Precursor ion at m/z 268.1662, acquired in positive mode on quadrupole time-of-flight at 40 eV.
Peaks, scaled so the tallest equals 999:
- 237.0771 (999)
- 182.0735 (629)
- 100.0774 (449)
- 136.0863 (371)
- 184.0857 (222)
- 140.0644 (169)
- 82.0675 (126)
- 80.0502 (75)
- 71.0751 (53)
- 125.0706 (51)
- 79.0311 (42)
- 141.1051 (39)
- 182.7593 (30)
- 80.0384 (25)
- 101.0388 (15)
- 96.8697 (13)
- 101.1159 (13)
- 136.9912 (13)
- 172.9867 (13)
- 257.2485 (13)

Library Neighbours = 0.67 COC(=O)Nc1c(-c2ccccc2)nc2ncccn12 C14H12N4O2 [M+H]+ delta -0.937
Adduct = [M+H]+
Neutral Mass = 267.1583
Candidate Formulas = C13H21N3O3 (+2.4 ppm), C11H23F2N3S (+3.2 ppm), C12H26ClNO3 (-4.5 ppm); 10 CHNOPSFCl formulas within 10 ppm
Formula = C13H21N3O3
Precursor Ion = C13H22N3O3+
Fragments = 100.0774 C5H10NO+; 82.0675 C5H8N+; 80.0502 C5H6N+; 79.0311 C4H3N2+; 71.0751 C4H9N+
Groups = amide, secondary amine, morpholine
Smiles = Cc1noc(C)c1CCNC(=O)C1NCCOC1C
Name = (2R,3S)-N-[2-(3,5-dimethyl-1,2-oxazol-4-yl)ethyl]-2-methylmorpholine-3-carboxamide
